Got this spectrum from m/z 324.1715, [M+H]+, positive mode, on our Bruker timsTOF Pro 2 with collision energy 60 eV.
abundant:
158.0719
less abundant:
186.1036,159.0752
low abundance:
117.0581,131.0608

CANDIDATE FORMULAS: C19H21N3O2 (+2.6 ppm), C14H27FNO4P (-6.0 ppm), C15H27ClFNO3 (-6.6 ppm), C24H21N (-9.8 ppm); 29 CHNOPSFCl formulas within 10 ppm
FORMULA: C19H21N3O2
PRECURSOR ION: C19H22N3O2+
FRAGMENTS: 186.1036 C11H12N3+, 158.0719 C9H8N3+
GROUPS: alcohol, benzene ring, pyridine, pyrazole
SMILES: Cc1cc(C)cc(OCC(O)Cn2nccc2-c2ccncc2)c1
